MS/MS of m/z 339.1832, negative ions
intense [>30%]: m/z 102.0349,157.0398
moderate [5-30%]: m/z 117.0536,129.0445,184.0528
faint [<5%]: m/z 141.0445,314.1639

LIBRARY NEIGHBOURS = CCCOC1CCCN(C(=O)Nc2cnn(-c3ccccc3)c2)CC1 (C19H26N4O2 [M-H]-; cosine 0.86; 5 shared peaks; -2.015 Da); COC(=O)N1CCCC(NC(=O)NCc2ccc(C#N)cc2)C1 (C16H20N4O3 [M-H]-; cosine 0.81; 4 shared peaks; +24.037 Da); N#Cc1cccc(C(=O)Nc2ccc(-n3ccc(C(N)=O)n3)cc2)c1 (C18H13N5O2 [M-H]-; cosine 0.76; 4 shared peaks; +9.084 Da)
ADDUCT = [M-H]-
NEUTRAL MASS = 340.1899
CANDIDATE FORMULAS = C11H26ClFN8O (+0.8 ppm), C19H24N4O2 (+1.6 ppm), C17H29N2O3P (-3.2 ppm), C11H29ClN8S (-5.8 ppm), C19H29FO2S (+9.5 ppm); 38 CHNOPSFCl formulas within 10 ppm
FORMULA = C19H24N4O2
SMILES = O=C(Nc1cnn(-c2ccccc2)c1)N1CCC(OC2CCC2)CC1
INSTRUMENT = Bruker timsTOF Pro 2
COLLISION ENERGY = 60 eV
CCS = 197.2
